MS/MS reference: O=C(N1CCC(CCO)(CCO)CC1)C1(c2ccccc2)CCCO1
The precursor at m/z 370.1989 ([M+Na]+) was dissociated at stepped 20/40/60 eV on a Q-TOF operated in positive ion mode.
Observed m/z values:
above 30% of base peak: 370.2000 [C20H29NNaO4+]; 148.1129 [C10H14N+]; 135.0450 [C8H7O2+] | 5-30%: 324.1608; 119.0732 [C8H9N+]; 131.0859 [C10H11+]; 91.0549 [C7H7+] | below 5%: 119.0863 [C9H11+]; 77.0395 [C6H5+]; 118.0661 [C8H8N+]
CCS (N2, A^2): 190.1
